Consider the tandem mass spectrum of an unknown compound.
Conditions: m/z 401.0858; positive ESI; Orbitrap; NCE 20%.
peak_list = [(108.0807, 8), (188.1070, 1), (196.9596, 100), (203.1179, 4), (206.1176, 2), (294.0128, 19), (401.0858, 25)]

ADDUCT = [M+H]+
FORMULA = C20H21BrN2O2
SMILES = Cc1ccc(Br)c(C(=O)N2CCC(C(=O)N(C)c3ccccc3)C2)c1
